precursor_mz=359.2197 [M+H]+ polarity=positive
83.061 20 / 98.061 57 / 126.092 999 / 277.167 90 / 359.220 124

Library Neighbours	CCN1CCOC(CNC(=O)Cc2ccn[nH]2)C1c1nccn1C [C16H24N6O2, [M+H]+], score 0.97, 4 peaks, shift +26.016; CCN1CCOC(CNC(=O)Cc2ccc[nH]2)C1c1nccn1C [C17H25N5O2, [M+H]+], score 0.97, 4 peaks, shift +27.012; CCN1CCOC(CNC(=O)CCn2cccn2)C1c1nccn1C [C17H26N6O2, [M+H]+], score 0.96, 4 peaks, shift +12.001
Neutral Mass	358.2117
Formula	C18H26N6O2
Precursor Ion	C18H27N6O2+
Fragments	277.167 C14H21N4O2+; 126.092 C7H12NO+; 98.061 C5H8NO+
Rdbe	9
Smiles	CCN1CCOC(CNC(=O)c2cc(C3CC3)[nH]n2)C1c1nccn1C
Instrument	Bruker timsTOF Pro 2
Collision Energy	20/40/60 eV combined
Ccs	188.8
